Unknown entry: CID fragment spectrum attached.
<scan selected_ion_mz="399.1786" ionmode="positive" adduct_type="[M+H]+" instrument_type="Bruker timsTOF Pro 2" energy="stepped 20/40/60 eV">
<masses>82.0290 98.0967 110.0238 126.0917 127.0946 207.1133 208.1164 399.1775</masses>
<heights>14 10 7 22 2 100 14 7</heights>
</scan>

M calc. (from [M+H]+): 399.1786 - 1.0073 = 398.1713 Da
Only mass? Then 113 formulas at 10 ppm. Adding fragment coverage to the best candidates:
C16H23FN6O5 -0.2 ppm, 99%
C17H27N4O5P -1.5 ppm, 99%
C18H27ClN4O4 -1.9 ppm, 99%
C19H22N6O4 +2.7 ppm, 99%
Rather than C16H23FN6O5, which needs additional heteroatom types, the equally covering C19H22N6O4 is selected (+2.7 ppm, RDBE 12).
Annotated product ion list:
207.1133 C11H15N2O2+, loss of C8H8N4O2
126.0917 C7H12NO+, loss of C12H11N5O3
110.0238 C5H4NO2+, loss of C14H19N5O2
98.0967 C6H12N+, loss of C13H11N5O4
82.0290 C4H4NO+, loss of C15H19N5O3
Product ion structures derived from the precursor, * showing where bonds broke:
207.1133 *CC1CCCCN1C(=O)c1cc(C)no1
126.0917 *CC1CCCCN1C(*)=O
98.0967 *CC1CCCCN1*
Formula C19H22N6O4 - structure Cc1cc(C(=O)Nc2cnn(CC3CCCCN3C(=O)c3cc(C)no3)c2)on1.
